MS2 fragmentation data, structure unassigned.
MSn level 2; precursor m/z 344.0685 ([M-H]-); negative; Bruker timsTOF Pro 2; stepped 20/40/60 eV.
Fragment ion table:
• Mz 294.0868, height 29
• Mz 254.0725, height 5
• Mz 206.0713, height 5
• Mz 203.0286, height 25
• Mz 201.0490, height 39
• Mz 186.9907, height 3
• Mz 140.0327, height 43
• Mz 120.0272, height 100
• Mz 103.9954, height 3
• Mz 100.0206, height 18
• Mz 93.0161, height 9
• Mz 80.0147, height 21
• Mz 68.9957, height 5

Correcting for [M-H]-, the parent compound comes out at 344.0685 + 1.0073 = 345.0758 Da.
94 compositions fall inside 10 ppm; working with C14H14F3N3O2S (-0.3 ppm; RDBE 8).
Which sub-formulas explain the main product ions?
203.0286 C10H7N2OS-, loss of C4H6F3NO
201.0490 C11H9N2S-, loss of C3H4F3NO2
140.0327 C4H5F3NO-, loss of C10H8N2OS
120.0272 C4H4F2NO-, loss of C10H9FN2OS
103.9954 C3F2NO-, loss of C11H13FN2OS
100.0206 C4H3FNO-, loss of C10H10F2N2OS
93.0161 C3H3F2O-, loss of C11H10FN3OS
68.9957 CF3-, loss of C13H13N3O2S
Fragment-to-structure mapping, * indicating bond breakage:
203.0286 *S(=O)Cc1ccc(-n2cccn2)cc1
140.0327 *CC(=O)NCC(F)(F)F
68.9957 *C(F)(F)F
Identified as 2-{[4-(1H-pyrazol-1-yl)phenyl]methanesulfinyl}-N-(2,2,2-trifluoroethyl)acetamide (C14H14F3N3O2S); SMILES: O=C(CS(=O)Cc1ccc(-n2cccn2)cc1)NCC(F)(F)F
